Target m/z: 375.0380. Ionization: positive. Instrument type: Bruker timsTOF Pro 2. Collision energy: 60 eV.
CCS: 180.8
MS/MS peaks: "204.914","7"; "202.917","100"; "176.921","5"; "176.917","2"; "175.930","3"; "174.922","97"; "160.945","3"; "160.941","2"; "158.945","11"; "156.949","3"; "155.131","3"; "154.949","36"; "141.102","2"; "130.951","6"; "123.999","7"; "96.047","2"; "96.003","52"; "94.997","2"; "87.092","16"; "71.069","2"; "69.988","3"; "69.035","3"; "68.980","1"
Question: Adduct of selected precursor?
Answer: [M+H]+
Question: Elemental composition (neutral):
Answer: C14H19BrN2O3S
Question: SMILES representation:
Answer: CC(CS(=O)(=O)c1ccc(Br)cc1)C(=O)N1CCC(N)C1
